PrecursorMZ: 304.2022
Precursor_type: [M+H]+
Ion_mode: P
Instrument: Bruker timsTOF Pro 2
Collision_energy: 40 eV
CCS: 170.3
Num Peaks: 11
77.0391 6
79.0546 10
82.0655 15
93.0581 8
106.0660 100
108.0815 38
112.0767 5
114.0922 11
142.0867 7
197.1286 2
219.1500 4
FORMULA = C17H25N3O2
SMILES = Cc1ncccc1CN1CCC(C(O)C(=O)NC2CC2)CC1
